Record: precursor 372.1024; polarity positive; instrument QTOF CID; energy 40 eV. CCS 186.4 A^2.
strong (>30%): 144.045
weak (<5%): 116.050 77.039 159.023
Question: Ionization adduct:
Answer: [M+H]+
Question: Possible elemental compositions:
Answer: C15H24ClF2NOS2 (-1.3 ppm), C26H13NO2 (+1.3 ppm), C18H17N3O4S (+3.1 ppm), C21H14ClN5 (+3.6 ppm); 123 CHNOPSFCl formulas within 10 ppm
Question: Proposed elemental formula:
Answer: C18H17N3O4S
Question: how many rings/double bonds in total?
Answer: 12
Question: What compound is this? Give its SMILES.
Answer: CCOC(=O)c1sc(NC(=O)c2c(-c3ccccc3)noc2C)nc1C
